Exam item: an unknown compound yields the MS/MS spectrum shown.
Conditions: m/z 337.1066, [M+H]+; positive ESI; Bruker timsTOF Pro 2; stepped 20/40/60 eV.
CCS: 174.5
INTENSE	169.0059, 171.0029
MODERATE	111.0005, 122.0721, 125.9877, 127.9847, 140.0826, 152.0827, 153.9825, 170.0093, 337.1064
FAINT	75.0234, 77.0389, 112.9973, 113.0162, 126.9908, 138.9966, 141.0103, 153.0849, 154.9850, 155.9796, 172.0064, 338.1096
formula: C15H17ClN4O3
smiles: COc1cccc(Cl)c1C(=O)NCC1CCOC1c1ncn[nH]1
